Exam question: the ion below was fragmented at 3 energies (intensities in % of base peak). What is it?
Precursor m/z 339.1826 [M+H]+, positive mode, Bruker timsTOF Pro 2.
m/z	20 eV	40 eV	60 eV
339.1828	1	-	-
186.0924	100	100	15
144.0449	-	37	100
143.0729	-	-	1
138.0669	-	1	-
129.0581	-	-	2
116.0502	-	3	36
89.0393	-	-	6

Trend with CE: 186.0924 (C12H12NO+) dominant early, 144.0449 (C9H6NO+) dominant late.
{"formula": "C19H22N4O2", "smiles": "CCCn1cc(C(=O)N2CCCC2c2noc(C)n2)c2ccccc21"}
